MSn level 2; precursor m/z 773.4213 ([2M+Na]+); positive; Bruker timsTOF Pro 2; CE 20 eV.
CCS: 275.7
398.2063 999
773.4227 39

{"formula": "C20H29N3O4"}
